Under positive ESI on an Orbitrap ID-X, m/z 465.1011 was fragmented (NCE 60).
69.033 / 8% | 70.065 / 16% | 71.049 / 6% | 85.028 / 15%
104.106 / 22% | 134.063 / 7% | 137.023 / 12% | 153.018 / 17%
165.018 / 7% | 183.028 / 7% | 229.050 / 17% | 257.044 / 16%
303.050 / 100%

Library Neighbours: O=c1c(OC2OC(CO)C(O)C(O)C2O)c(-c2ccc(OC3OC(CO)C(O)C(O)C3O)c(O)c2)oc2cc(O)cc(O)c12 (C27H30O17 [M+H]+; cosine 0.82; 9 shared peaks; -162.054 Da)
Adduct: [M+H]+
Neutral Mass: 464.0955
Candidate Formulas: C14H25FN2O10S2 (+0.8 ppm), C22H19ClF2N2O5 (-2.7 ppm), C21H20O12 (-3.6 ppm); 203 CHNOPSFCl formulas within 5 ppm
Formula: C21H20O12
Class: Flavonoid glycosides
Groups: phenol; alcohol; glycoside; benzene ring
Smiles: O=c1c(O)c(-c2ccc(OC3OC(CO)C(O)C(O)C3O)c(O)c2)oc2cc(O)cc(O)c12
Name: Spiraeoside
Reported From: Allium cepa, Filipendula ulmaria, Pseudognaphalium affine, among others
